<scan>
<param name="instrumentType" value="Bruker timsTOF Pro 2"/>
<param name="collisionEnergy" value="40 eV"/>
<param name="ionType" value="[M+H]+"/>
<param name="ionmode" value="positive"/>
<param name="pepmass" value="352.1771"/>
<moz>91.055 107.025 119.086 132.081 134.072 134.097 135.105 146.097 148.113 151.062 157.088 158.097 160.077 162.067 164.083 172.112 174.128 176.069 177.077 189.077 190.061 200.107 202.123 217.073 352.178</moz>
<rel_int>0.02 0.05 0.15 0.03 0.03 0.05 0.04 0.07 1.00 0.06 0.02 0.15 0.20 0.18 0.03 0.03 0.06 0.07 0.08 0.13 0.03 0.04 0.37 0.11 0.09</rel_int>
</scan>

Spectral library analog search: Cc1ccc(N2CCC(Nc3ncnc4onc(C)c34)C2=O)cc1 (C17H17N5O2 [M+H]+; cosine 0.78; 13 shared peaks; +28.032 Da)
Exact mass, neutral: 351.1695
Possible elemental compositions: C19H21N5O2 (+0.9 ppm), C11H25N7O4S (+2.7 ppm), C15H29NO6S (-4.9 ppm), C16H31ClNO3P (-9.1 ppm); 40 CHNOPSFCl formulas within 10 ppm
Candidate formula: C19H21N5O2
Elemental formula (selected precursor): C19H22N5O2+
Assigned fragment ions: 202.123 C13H16NO+; 160.077 C10H10NO+; 148.113 C10H14N+
What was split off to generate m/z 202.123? C6H6N4O
Predicted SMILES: Cc1cc(C)c(N2CCC(Nc3ncnc4onc(C)c34)C2=O)c(C)c1
